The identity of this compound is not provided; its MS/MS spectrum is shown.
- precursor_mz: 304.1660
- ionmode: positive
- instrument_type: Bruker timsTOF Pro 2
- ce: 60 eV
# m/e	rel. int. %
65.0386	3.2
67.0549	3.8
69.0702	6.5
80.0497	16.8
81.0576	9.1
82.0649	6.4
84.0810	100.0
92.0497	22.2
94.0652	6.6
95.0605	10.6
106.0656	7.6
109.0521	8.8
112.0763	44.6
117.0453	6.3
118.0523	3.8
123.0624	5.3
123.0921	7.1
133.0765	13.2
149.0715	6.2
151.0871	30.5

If [M+H]+ is correct, the neutral compound is 304.1660 - 1.0073 = 303.1587 Da.
Candidates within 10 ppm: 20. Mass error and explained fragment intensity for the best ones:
C16H21N3O3 +1.4 ppm, 98%
C10H22N7O2P +4.8 ppm, 98%
C9H18FN9O2 +6.5 ppm, 98%
C14H20F3N3O +9.5 ppm, 98%
Parsimony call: C16H21N3O3 (+1.4 ppm, RDBE 8) beats C10H22N7O2P, which covers the fragments equally but needs more heteroatom kinds.
Main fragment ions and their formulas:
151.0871 C8H11N2O+, loss of C8H11NO2
112.0763 C6H10NO+, loss of C10H12N2O2
92.0497 C6H6N+, loss of C10H16N2O3
84.0810 C5H10N+, loss of C11H12N2O3; tetrahydropyridinium (piperidine type)
80.0497 C5H6N+, loss of C11H16N2O3
Annotation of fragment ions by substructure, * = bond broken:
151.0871 *N1CCOc2nc(C)ccc21
92.0497 *c1ccc(C)nc1*
84.0810 *C1CCCN(*)C1
80.0497 *C1CCCN(*)C1
Identified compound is 1-(3-{6-methyl-1H,2H,3H-pyrido[2,3-b][1,4]oxazine-1-carbonyl}piperidin-1-yl)ethan-1-one; C16H21N3O3; CC(=O)N1CCCC(C(=O)N2CCOc3nc(C)ccc32)C1
